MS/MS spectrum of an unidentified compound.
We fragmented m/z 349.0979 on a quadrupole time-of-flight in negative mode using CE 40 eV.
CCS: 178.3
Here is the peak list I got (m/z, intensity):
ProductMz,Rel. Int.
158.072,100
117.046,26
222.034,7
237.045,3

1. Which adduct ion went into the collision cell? [M-H]-
2. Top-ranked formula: C15H18N4O4S
3. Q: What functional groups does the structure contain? carboxylic acid; sulfonamide; pyridine; pyrrolidine; pyrazole
4. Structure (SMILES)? O=C(O)C1(C)CCCN1S(=O)(=O)c1cnn(-c2ccccn2)c1C
